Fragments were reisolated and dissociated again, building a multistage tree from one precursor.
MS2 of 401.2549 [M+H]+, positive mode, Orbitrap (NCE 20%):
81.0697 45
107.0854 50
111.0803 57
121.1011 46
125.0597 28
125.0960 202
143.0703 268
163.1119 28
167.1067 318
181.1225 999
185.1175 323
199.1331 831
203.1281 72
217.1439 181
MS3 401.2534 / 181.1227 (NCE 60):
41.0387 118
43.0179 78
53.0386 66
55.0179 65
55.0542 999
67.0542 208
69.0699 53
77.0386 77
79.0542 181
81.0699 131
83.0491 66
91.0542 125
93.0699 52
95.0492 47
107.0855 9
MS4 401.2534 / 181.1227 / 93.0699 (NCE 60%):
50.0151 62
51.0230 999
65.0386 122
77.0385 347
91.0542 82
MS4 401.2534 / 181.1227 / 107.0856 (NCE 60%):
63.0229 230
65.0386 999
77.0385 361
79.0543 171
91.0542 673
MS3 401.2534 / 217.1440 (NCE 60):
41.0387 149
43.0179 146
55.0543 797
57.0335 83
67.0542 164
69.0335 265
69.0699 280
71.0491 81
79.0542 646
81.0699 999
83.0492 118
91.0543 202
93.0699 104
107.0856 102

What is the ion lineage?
C21H37O7+, minus C10H20O5 gives C11H17O2+, minus C4H8O2 gives C7H9+
C21H37O7+, minus C10H20O5 gives C11H17O2+, minus C3H6O2 gives C8H11+
C21H37O7+, minus C10H16O3 gives C11H21O4+
1. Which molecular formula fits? C21H36O7
2. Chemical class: Dicarboxylic acids and derivatives
3. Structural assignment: CCC(O)CC1CCC(C(C)C(=O)OC(C)CC2CCC(C(C)C(=O)O)O2)O1
4. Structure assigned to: Bonactin
